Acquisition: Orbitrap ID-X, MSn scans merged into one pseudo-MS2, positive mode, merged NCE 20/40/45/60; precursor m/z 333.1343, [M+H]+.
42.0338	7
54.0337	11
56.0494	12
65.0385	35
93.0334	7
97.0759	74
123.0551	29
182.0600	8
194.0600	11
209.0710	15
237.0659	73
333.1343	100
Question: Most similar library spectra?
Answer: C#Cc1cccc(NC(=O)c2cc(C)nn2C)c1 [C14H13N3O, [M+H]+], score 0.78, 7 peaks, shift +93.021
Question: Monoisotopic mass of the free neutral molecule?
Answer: 332.1273
Question: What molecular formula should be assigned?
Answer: C19H16N4O2
Question: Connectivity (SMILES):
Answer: Cc1cc(C(=O)Nc2cccc(-c3nc4ccccc4o3)c2)n(C)n1
